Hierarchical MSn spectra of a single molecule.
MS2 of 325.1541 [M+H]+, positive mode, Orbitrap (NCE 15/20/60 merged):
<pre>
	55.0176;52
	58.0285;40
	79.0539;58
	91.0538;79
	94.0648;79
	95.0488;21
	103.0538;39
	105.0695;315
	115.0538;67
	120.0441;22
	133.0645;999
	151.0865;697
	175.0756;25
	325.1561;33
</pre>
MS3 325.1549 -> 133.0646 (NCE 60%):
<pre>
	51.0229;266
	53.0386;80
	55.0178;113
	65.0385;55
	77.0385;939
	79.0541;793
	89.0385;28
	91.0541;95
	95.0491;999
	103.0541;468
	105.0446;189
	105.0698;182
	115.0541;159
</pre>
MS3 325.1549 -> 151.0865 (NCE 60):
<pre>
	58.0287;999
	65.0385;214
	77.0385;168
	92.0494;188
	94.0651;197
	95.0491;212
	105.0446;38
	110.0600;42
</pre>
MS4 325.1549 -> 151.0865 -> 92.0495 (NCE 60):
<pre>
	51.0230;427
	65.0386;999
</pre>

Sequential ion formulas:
C19H21N2O3+ -(C10H12N2O2)-> C9H9O+
C19H21N2O3+ -(C11H10O2)-> C8H11N2O+ -(C2H5NO)-> C6H6N+
Formula: C19H20N2O3
Smiles: CNC(=O)c1cccc(NC(=O)CC2OCCc3ccccc32)c1
